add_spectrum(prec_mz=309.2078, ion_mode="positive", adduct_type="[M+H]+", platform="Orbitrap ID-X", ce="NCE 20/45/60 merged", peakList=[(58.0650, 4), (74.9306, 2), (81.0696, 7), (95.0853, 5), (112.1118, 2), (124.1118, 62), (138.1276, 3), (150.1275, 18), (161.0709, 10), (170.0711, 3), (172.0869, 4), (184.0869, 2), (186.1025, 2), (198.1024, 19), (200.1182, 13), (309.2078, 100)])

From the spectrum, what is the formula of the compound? C19H24N4. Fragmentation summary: 198.1024 C12H12N3+; 150.1275 C10H16N+; 124.1118 C8H14N+. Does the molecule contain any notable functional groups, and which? tertiary amine, nitrile, pyridine, pyrrolidine. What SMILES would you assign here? C1Cc2cc(C#N)c(N3CC(N4CC5CCCC5C4)C3)nc2C1.
